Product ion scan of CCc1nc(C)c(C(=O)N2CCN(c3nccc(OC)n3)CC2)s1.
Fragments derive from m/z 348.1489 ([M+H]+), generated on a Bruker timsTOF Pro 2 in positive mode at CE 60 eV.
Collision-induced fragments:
70.996  25, 85.011  2, 126.038  100, 154.033  24
Collision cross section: 178.7
